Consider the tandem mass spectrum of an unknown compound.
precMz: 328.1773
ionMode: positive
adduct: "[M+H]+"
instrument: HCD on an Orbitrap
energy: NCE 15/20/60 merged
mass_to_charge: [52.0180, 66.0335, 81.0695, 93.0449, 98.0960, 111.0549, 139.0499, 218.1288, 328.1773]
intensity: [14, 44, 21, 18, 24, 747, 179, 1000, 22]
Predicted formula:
C17H21N5O2
Structure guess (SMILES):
n1nc(OCC2CCN(C(=O)c3cnc(C)cn3)CC2)ccc1C
